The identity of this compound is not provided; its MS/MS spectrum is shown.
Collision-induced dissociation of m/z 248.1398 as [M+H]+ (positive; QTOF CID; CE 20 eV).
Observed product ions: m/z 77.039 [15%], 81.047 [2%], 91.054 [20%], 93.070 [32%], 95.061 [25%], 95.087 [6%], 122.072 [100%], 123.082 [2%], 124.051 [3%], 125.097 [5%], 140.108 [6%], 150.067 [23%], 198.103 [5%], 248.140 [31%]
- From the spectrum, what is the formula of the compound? C13H17N3O2
- Chemical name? N-{3-methoxyspiro[3.3]heptan-1-yl}pyrimidine-4-carboxamide
- Elucidated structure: COC1CC(NC(=O)c2ccncn2)C12CCC2
